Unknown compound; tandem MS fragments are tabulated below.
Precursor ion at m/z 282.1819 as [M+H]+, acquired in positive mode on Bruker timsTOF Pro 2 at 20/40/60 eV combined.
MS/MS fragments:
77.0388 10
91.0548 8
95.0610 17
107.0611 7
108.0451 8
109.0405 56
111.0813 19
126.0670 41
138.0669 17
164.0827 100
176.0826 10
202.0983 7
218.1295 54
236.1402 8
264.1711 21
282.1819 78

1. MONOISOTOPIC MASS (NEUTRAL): 281.1739
2. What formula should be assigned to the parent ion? C14H24N3O3+
3. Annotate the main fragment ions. 264.1711 C14H22N3O2+, 218.1295 C12H16N3O+, 164.0827 C8H10N3O+, 126.0670 C5H8N3O+, 109.0405 C5H5N2O+
4. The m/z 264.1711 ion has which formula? C14H22N3O2+
5. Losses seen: H2O (water) to 264.1711
6. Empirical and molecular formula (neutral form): C14H23N3O3
7. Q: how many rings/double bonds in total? 5
8. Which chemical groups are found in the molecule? alcohol, methoxy, aniline nitrogen, pyrimidine
9. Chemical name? 3-ethoxy-1-{[(4-methoxypyrimidin-2-yl)amino]methyl}-2,2-dimethylcyclobutan-1-ol
10. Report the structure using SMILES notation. CCOC1CC(O)(CNc2nccc(OC)n2)C1(C)C
